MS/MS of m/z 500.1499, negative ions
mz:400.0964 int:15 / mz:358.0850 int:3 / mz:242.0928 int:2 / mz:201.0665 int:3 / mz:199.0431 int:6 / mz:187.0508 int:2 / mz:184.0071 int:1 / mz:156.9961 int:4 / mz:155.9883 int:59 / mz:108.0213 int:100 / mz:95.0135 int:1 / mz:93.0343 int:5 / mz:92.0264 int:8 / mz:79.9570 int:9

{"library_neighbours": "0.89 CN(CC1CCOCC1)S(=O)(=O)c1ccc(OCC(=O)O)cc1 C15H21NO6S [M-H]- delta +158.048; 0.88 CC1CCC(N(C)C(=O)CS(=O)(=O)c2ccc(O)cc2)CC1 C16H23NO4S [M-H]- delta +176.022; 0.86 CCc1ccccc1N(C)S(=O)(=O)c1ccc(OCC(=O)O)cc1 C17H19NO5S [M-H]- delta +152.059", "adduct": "[M-H]-", "formula": "C24H27N3O7S", "rdbe": "13", "name": "Asapiprant", "smiles": "OC(=O)COc1cc(N2CCN(S(=O)(=O)c3ccc(OC(C)C)cc3)CC2)ccc1-c1ncco1", "instrument": "Orbitrap ID-X", "collision_energy": "NCE 60"}
